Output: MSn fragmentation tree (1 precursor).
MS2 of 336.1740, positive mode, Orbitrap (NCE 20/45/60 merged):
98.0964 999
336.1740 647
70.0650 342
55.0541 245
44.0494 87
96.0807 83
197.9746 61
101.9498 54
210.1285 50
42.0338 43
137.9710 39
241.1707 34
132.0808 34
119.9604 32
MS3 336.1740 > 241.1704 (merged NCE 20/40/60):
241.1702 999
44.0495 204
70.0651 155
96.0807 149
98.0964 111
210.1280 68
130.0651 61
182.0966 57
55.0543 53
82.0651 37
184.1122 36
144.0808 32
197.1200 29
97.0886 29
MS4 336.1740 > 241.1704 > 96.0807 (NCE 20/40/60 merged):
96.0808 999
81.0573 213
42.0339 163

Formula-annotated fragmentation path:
C17H26N3O2S+ -(CH5NO2S)-> C16H21N2+ -(C10H11N)-> C6H10N+
- How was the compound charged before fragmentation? [M+H]+
- Best-fit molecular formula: C17H25N3O2S
- Can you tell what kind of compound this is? Organoheterocyclic compounds > Indoles and derivatives > Indoles
- Putative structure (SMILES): CNS(=O)(=O)CCc1ccc2[nH]cc(C3CCN(C)CC3)c2c1
- Identified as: naratriptan
